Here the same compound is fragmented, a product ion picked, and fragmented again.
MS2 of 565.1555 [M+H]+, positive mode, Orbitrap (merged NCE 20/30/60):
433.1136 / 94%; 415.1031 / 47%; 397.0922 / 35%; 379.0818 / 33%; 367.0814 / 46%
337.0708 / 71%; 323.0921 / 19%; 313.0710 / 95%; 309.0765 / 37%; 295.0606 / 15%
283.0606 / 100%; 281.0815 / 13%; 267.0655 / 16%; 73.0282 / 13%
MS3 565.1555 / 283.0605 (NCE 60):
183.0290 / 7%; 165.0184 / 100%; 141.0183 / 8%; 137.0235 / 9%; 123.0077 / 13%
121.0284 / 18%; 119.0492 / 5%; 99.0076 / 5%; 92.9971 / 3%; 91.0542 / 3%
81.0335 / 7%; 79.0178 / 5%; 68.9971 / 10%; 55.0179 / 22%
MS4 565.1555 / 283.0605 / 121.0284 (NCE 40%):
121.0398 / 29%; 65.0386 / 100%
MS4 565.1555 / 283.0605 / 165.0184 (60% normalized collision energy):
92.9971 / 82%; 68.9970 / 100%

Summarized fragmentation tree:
C26H29O14+, minus C10H18O9 gives C16H11O5+
Formula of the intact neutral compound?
C26H28O14
Any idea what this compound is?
Isovitexin 2''-O-arabinoside
Best-matching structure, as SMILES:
O=c1cc(-c2ccc(O)cc2)oc2cc(O)c(C3OC(CO)C(O)C(O)C3OC3OCC(O)C(O)C3O)c(O)c12
